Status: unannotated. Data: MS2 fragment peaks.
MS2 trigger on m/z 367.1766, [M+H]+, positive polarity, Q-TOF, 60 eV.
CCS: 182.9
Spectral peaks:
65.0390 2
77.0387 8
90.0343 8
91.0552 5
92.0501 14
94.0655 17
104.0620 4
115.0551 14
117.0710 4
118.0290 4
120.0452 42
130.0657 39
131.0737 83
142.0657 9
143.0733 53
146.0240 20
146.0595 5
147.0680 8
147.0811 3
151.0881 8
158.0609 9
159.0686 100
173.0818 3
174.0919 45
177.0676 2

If [M+H]+ is correct, the neutral compound is 367.1766 - 1.0073 = 366.1693 Da.
64 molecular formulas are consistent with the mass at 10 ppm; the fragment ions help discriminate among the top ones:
C20H22N4O3 +0.4 ppm, 100%
C13H22N10OS -1.5 ppm, 100%
C15H23ClN8O +2.7 ppm, 100%
C17H23FN4O4 -2.8 ppm, 100%
Tie-break: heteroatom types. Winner C20H22N4O3 (+0.4 ppm, RDBE 12); runner-up C13H22N10OS needs more element kinds.
Product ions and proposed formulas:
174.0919 C11H12NO+, loss of C9H11N3O2
146.0240 C8H4NO2+, loss of C12H19N3O
143.0733 C10H9N+, loss of C10H14N3O3
131.0737 C9H9N+, loss of C11H14N3O3
130.0657 C9H8N+, loss of C11H15N3O3; indolylmethyl (quinolinium)
120.0452 C7H6NO+, loss of C13H17N3O2
115.0551 C9H7+, loss of C11H16N4O3
94.0655 C6H8N+, loss of C14H15N3O3
92.0501 C6H6N+, loss of C14H17N3O3
Structure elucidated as CNC(=O)c1ccc(NC(=O)NCCc2c[nH]c3ccc(OC)cc23)cc1; its formula is C20H22N4O3.
